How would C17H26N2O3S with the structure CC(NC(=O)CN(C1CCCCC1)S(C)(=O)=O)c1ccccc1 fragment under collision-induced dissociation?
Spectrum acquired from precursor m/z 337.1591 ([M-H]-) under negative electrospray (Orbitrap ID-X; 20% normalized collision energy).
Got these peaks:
63.9618 6 O2S-
78.9852 100 CH3O2S-
259.1805 19 C16H23N2O-
337.1570 12
